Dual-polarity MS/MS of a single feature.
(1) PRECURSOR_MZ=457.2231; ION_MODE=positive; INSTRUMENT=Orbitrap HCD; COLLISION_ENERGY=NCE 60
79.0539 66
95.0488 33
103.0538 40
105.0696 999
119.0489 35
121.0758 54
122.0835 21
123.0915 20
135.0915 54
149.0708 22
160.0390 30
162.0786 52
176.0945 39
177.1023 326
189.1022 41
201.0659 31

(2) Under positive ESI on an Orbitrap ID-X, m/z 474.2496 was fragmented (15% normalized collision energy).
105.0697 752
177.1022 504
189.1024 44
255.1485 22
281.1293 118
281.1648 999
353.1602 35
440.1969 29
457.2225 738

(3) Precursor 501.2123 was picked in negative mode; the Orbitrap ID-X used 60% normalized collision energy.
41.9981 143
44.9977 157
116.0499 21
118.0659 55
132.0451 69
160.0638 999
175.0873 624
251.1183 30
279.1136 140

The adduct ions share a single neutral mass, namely 456.2158 from 457.2231 as [M+H]+, 456.2158 from 474.2496 as [M+NH4]+, 456.2141 from 501.2123 as [M+HCOO]-.
formula: C27H28N4O3
fragments: from the [M+NH4]+ precursor, 457.2225 C27H29N4O3+, 353.1602 C19H21N4O3+, 189.1024 C11H13N2O+, 177.1022 C10H13N2O+, 105.0697 C8H9+
smiles: Cc1ccc(CNC(=O)c2cccc(CNC(=O)Nc3ccc4c(c3)CCC(=O)N4C)c2)cc1
